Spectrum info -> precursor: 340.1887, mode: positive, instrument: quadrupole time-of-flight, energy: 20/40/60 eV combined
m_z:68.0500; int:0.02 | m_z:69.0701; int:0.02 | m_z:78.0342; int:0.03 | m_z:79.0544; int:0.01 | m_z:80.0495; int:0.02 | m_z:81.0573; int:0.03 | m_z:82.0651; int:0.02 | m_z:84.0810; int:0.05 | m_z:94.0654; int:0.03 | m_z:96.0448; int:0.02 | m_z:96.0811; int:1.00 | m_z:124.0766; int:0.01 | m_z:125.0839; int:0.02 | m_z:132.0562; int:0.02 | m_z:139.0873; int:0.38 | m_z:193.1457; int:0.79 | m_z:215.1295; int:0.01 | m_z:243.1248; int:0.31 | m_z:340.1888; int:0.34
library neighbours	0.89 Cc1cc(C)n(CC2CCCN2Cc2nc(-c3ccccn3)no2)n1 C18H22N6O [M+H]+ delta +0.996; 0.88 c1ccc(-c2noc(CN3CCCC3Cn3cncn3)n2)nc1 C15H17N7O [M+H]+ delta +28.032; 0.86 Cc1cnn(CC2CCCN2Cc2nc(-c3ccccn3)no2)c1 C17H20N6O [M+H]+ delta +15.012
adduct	[M+H]+
candidate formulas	C17H21N7O (+2.0 ppm), C16H25N3O5 (+5.9 ppm), C19H30ClNS (+7.9 ppm), C14H25N7OS (-8.0 ppm), C14H31ClN3O2P (-8.3 ppm); 34 CHNOPSFCl formulas within 10 ppm
formula	C17H21N7O
smiles	Cc1nc(C)n(CC2CCCN2Cc2nc(-c3ccccn3)no2)n1
